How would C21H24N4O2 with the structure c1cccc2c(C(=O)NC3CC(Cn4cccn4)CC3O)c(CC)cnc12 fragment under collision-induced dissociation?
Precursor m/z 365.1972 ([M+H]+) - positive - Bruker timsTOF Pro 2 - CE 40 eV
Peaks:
strong (>30%): 184.076 156.081
medium (5-30%): 201.103 79.055 129.071
weak (<5%): 77.039 128.050 155.074 154.066
